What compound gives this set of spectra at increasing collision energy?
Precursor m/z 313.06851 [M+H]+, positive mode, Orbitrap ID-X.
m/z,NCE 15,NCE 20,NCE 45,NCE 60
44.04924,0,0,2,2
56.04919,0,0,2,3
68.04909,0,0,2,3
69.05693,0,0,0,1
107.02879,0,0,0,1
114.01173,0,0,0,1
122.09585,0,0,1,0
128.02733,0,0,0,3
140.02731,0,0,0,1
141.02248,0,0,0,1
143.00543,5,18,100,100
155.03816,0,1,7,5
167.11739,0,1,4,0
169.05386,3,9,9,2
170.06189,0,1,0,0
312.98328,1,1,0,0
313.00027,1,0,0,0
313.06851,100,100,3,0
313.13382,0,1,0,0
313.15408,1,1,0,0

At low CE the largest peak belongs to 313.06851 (C13H15ClFN4S+); by high CE, 143.00543 (C7H5ClF+) is largest.
Question: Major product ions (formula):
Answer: 143.00543 C7H5ClF+
Question: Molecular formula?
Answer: C13H14ClFN4S
Question: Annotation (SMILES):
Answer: Fc1cccc(Cl)c1CN1CCN(c2cnsn2)CC1
Question: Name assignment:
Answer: 1-[(2-chloro-6-fluorophenyl)methyl]-4-(1,2,5-thiadiazol-3-yl)piperazine
